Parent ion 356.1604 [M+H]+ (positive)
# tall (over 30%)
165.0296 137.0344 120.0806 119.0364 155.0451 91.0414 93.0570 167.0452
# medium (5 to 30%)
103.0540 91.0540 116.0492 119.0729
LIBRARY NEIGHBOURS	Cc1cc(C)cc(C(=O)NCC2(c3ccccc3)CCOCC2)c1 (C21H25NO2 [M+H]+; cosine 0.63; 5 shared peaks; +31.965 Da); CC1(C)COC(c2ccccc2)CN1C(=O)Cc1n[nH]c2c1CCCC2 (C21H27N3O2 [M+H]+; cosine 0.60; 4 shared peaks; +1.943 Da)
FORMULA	C19H21N3O4
FRAGMENTS	165.0296 C7H5N2O3+, 137.0344 C6H5N2O2+, 120.0806 C8H10N+, 119.0364 C7H5NO+, 91.0414 C6H5N+
SMILES	Cc1ncc([N+](=O)[O-])cc1C(=O)N1CC(c2ccccc2)OCC1(C)C
INSTRUMENT	Orbitrap ID-X
COLLISION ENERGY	NCE 60%
